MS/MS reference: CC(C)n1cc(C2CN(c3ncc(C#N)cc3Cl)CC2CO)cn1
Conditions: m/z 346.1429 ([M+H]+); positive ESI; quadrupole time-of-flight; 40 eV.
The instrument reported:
minor (<5%): m/z 69.0448, 119.0608, 154.0172, 192.0321, 206.0482, 218.0485, 245.0461, 286.0866, 304.0964
intermediate (5-30%): m/z 80.0499, 81.0449, 94.0657, 106.0654, 107.0609, 121.0763, 133.0762
dominant (>30%): m/z 139.0871, 166.0173
CCS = 189.9
